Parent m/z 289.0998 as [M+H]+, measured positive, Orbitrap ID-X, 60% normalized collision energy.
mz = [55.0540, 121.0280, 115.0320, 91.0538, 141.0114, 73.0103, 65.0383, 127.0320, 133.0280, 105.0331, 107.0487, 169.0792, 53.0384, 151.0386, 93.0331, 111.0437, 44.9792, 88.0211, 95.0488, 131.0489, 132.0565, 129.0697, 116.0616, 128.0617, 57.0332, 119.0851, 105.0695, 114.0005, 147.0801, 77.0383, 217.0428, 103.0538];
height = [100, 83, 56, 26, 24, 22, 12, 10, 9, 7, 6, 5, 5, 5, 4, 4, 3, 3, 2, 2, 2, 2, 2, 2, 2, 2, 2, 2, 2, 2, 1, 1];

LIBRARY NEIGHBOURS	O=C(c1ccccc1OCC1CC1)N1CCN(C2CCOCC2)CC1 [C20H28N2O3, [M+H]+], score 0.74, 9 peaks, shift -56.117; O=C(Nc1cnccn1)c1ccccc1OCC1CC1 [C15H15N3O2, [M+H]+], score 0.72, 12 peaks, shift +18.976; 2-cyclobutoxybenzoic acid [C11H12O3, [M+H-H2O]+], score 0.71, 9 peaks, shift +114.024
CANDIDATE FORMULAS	C15H16N2O2S (-2.5 ppm), C9H15F3N2O5 (-2.7 ppm), C10H19F2O5P (-4.5 ppm); 21 CHNOPSFCl formulas within 5 ppm
FORMULA	C15H16N2O2S
FRAGMENTS	141.0114 C5H5N2OS+, 133.0280 C8H5O2+, 121.0280 C7H5O2+, 115.0320 C4H7N2S+, 105.0331 C7H5O+, 91.0538 C7H7+, 65.0383 C5H5+, 55.0540 C4H7+
SMILES	Cc1cnc(NC(=O)c2ccccc2OCC2CC2)s1
